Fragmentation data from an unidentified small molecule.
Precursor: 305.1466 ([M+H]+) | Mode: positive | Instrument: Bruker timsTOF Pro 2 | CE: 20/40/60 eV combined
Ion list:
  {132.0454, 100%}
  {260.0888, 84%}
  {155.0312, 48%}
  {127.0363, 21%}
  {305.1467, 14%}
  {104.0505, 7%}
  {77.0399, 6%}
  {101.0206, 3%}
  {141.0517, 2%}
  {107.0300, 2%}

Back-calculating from [M+H]+, 305.1466 - 1.0073 yields a neutral mass of 304.1393 Da.
formula_candidates=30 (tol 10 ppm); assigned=C17H18F2N2O; error=+2.0 ppm; rdbe=9
What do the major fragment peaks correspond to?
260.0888 C15H12F2NO+, loss of dimethylamine or ethylamine (C2H7N)
155.0312 C8H5F2O+, loss of C9H14N2
132.0454 C8H6NO+, loss of C9H13F2N
127.0363 C7H5F2+, loss of C10H14N2O
Annotation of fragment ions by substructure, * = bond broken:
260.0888 *Cc1ccccc1NC(=O)c1cc(F)c(C)cc1F
155.0312 *C(=O)c1cc(F)c(C)cc1F
132.0454 *Cc1ccccc1NC(*)=O
127.0363 *c1cc(F)c(C)cc1F
The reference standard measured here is N-{2-[(ethylamino)methyl]phenyl}-2,5-difluoro-4-methylbenzamide, C17H18F2N2O, CCNCc1ccccc1NC(=O)c1cc(F)c(C)cc1F.
